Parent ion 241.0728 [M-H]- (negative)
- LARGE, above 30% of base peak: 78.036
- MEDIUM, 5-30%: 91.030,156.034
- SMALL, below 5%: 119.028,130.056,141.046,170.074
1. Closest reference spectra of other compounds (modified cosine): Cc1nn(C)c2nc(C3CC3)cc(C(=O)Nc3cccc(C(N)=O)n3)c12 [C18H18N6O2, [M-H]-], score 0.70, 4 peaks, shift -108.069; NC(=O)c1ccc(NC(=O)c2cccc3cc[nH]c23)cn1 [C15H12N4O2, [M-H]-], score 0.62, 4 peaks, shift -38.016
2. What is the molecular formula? C12H10N4O2
3. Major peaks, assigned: 91.030 C5H3N2-; 78.036 C5H4N-
4. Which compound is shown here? 6-(pyridine-4-amido)pyridine-2-carboxamide
5. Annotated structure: NC(=O)c1cccc(NC(=O)c2ccncc2)n1
6. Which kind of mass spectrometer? Bruker timsTOF Pro 2
7. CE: 60 eV
8. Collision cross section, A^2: 153.8
